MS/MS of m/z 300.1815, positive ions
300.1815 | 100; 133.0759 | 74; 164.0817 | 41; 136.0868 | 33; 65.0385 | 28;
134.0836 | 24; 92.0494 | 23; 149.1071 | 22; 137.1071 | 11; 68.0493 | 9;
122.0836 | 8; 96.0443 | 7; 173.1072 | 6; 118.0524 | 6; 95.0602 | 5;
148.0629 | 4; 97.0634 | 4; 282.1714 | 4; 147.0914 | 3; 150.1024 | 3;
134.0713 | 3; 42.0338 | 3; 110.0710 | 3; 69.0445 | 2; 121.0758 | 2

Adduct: [M+H]+
MONOISOTOPIC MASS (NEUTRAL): 299.1746
MolecularFormula: C16H21N5O
Major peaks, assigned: 164.0817 C8H10N3O+; 136.0868 C7H10N3+; 133.0759 C8H9N2+
Annotation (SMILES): Cc1nc2n(n1)CC(C(=O)Nc1ccccc1N(C)C)CC2
MS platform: Orbitrap ID-X, MSn scans merged into one pseudo-MS2
CE: merged NCE 20/30/40/45/60
